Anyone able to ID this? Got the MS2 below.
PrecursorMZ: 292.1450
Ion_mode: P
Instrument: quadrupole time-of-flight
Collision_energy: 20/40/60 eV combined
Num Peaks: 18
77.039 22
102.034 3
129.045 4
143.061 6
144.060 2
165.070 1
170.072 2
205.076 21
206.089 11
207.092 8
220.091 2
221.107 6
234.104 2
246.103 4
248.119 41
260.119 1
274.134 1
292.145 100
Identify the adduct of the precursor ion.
[M+H]+
What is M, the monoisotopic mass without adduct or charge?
291.1372
Assignment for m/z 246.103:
C16H12N3+
What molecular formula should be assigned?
C18H17N3O
Substructures:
aniline nitrogen, benzene ring, morpholine, pyrimidine
Identify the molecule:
2-(morpholin-4-yl)-4-phenylquinazoline
What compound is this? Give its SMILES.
O1CCN(c2nc(-c3ccccc3)c3ccccc3n2)CC1
